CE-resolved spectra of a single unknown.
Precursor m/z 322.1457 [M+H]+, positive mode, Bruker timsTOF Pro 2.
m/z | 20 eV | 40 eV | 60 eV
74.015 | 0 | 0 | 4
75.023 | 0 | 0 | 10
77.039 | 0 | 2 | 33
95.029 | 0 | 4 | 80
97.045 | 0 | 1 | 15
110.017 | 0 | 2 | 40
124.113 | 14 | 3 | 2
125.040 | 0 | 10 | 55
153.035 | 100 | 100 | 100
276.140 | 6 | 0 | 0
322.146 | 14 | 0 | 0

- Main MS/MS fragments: 153.035 C8H6FO2+, 125.040 C7H6FO+, 124.113 C8H14N+, 110.017 C6H3FO+, 97.045 C6H6F+, 95.029 C6H4F+, 77.039 C6H5+
- Empirical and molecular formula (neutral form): C17H20FNO4
- Top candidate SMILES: COc1ccc(C(=O)N2C(C(=O)O)CC3CCCCC32)cc1F
- So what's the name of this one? 1-(3-fluoro-4-methoxybenzoyl)-octahydro-1H-indole-2-carboxylic acid
